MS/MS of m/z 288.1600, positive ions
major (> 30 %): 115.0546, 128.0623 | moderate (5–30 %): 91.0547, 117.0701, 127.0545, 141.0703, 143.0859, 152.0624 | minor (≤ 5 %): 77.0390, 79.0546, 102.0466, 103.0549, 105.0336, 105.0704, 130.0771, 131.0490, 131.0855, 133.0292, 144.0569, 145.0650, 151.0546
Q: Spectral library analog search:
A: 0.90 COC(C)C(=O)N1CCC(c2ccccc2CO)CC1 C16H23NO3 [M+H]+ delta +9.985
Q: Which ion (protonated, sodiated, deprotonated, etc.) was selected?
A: [M+H]+
Q: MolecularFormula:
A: C17H21NO3
Q: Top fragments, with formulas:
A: 128.0623 C10H8+; 127.0545 C10H7+; 115.0546 C9H7+
Q: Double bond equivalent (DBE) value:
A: 8
Q: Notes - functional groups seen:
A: carboxylic acid; amide; benzene ring; piperidine
Q: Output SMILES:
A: O=C(O)c1ccccc1C1CCN(C(=O)CC2CC2)CC1
Q: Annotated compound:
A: 2-[1-(2-cyclopropylacetyl)piperidin-4-yl]benzoic acid
Q: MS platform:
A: Bruker timsTOF Pro 2
Q: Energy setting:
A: 60 eV
Q: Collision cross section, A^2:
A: 169.6
